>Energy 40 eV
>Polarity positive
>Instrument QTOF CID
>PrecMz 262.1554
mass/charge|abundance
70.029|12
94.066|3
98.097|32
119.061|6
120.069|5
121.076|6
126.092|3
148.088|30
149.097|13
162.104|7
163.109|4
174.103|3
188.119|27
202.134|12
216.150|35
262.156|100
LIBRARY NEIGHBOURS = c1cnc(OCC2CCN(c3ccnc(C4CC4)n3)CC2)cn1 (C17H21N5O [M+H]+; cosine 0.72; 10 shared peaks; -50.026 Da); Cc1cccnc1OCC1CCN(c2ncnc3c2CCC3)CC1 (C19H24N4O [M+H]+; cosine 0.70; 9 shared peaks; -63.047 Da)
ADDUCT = [M+H]+
FORMULA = C14H19N3O2
FRAGMENTS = 216.150 C13H18N3+, 188.119 C11H14N3+, 148.088 C8H10N3+, 98.097 C6H12N+, 70.029 C3H4NO+
SMILES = CC1(C(=O)O)CCCN(c2ccnc(C3CC3)n2)C1
NAME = 1-(2-cyclopropylpyrimidin-4-yl)-3-methylpiperidine-3-carboxylic acid
